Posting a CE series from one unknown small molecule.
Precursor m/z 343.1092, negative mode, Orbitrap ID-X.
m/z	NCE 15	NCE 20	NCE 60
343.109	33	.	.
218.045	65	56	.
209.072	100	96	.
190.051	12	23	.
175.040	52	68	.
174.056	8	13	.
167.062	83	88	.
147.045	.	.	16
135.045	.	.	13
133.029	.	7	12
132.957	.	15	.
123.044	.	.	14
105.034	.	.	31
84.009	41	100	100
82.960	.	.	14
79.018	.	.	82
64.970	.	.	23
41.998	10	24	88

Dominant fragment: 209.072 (C13H9N2O-) at low energy, 84.009 (C3H2NO2-) at high energy.
{"adduct": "[M-H]-", "fragments": "218.045 C11H8NO4-; 209.072 C13H9N2O-; 190.051 C10H8NO3-; 175.040 C10H7O3-; 174.056 C10H8NO2-; 167.062 C8H8FN2O-; 147.045 C9H7O2-; 135.045 C8H7O2-", "formula": "C18H17FN2O4", "smiles": "O=C(NCc1ccc(F)cc1)NCC(O)c1ccc(-c2ccco2)o1"}
